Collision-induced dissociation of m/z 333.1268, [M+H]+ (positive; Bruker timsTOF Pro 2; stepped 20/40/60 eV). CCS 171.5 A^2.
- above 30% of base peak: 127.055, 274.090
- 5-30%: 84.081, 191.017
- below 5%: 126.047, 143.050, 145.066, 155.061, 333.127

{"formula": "C17H20N2O3S", "smiles": "CNC(=O)C1CCCCN1S(=O)(=O)c1cccc2ccccc12"}
